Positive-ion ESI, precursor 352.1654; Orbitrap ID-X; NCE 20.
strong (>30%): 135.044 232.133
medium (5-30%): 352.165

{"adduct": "[M+H]+", "formula": "C20H21N3O3", "smiles": "c1(OC)ccccc1C(=O)N1CCCC(COc2cc(C#N)ccn2)C1"}
